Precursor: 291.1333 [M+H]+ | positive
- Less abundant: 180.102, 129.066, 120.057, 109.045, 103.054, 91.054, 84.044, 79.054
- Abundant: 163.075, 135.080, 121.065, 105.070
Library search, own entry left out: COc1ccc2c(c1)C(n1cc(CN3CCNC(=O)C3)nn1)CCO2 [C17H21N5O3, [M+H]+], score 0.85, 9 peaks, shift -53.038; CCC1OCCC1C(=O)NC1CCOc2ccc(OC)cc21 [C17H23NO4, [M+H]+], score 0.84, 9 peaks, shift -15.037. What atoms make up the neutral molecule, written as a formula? C15H18N2O4. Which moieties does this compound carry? amide; imide; methoxy; benzene ring. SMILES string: COc1cccc(CCC(=O)NC2CCC(=O)NC2=O)c1. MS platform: Orbitrap ID-X. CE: stepped or merged NCE 20/30/60.
